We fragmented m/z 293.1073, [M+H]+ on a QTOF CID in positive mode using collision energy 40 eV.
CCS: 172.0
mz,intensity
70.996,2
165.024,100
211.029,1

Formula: C13H16N4O2S
Groups: ester; thiazole
Smiles: O=C(Cc1csc(-c2nnc[nH]2)n1)OC1CCCCC1
